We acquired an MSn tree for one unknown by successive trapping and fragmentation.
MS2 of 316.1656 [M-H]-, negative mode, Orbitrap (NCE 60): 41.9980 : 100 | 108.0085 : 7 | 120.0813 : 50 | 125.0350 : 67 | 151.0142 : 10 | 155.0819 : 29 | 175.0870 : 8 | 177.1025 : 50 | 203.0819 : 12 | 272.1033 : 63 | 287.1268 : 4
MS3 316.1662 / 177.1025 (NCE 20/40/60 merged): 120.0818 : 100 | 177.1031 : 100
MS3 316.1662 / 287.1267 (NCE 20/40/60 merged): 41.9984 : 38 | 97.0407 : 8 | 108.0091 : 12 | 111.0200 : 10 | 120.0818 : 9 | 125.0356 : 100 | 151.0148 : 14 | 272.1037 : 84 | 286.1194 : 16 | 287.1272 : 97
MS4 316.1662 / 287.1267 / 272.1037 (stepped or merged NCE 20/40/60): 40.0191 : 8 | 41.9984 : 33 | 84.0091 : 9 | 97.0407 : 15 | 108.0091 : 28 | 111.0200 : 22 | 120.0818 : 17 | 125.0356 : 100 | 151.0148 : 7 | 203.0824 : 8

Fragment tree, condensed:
C17H22N3O3-, minus C7H9NO2 gives C10H13N2O-
C17H22N3O3-, minus C2H5 gives C15H17N3O3-, minus CH3 gives C14H14N3O3-
1. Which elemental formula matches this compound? C17H23N3O3
2. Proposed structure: CCC1(CC)NC(=O)N(CC(=O)Nc2cc(C)cc(C)c2)C1=O
3. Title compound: 2-(4,4-diethyl-2,5-dioxoimidazolidin-1-yl)-N-(3,5-dimethylphenyl)acetamide
